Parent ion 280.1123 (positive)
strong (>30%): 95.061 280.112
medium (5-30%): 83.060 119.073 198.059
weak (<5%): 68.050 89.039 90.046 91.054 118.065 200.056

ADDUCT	[M+H]+
FORMULA	C13H17N3O2S
FRAGMENTS	198.059 C9H12NO2S+, 95.061 C5H7N2+, 83.060 C4H7N2+
SMILES	Cc1ccc(NCc2ccnn2C)cc1S(C)(=O)=O
NAME	3-methanesulfonyl-4-methyl-N-[(1-methyl-1H-pyrazol-5-yl)methyl]aniline
INSTRUMENT	Bruker timsTOF Pro 2
COLLISION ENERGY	stepped 20/40/60 eV
CCS	159.9
